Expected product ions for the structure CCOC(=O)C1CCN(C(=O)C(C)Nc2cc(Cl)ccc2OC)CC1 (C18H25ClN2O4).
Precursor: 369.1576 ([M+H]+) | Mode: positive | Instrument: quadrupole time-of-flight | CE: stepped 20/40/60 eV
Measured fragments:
<data>
<Peak mz="369.1584" abundance="12"/>
<Peak mz="184.0529" abundance="100"/>
<Peak mz="169.0292" abundance="4"/>
<Peak mz="158.1180" abundance="40"/>
<Peak mz="155.0134" abundance="16"/>
<Peak mz="154.0059" abundance="48"/>
<Peak mz="149.0838" abundance="3"/>
<Peak mz="134.0604" abundance="3"/>
<Peak mz="112.0761" abundance="8"/>
<Peak mz="84.0810" abundance="4"/>
</data>
CCS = 185.8
